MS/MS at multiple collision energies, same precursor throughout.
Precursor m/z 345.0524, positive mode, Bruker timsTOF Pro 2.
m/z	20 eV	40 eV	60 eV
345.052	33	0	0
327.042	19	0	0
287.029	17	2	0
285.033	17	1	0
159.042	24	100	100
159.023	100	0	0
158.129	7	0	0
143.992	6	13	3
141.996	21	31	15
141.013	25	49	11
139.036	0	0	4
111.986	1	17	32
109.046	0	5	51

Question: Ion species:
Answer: [M+H]+
Question: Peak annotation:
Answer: 327.042 C14H10F3N2O2S+; 287.029 C14H8FN2O2S+; 285.033 C14H9N2O3S+; 159.042 C8H6F3+
Question: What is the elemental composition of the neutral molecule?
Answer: C14H11F3N2O3S
Question: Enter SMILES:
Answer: FC(F)(F)c1ccccc1CC(=O)NCc1nc(C(=O)O)cs1
